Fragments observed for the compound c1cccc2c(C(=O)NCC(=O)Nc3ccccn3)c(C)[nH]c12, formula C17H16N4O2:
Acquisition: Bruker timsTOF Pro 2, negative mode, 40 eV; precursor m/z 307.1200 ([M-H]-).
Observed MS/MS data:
intense (>30%): [93.0459 [C5H5N2-]	130.0663 [C9H8N-]	150.0672 [C7H8N3O-]]
moderate (5-30%): [176.0462 [C8H6N3O2-]]
faint (<5%): [129.0591 [C9H7N-]]
Ion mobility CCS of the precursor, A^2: 177.0
